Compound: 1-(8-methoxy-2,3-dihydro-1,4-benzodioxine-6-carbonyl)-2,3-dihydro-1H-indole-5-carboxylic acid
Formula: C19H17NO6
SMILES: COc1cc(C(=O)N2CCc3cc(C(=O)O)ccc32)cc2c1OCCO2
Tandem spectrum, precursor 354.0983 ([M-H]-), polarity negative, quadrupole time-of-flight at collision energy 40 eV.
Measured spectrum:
295.0846/100%; 268.0595/34%; 269.0679/28%; 118.0674/25%; 149.0234/23%; 116.0502/20%; 107.0142/11%; 294.0801/10%; 251.0581/10%; 105.0347/10%; 298.0728/7%; 118.0639/6%; 211.0601/6%; 310.1090/6%; 326.0686/6%
CCS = 194.9
